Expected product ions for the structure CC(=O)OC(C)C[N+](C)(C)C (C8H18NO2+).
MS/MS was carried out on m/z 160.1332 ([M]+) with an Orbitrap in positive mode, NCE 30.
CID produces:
s, > 30 %: 43.0178 101.0595
w, ≤ 5 %: 60.0806 160.1333
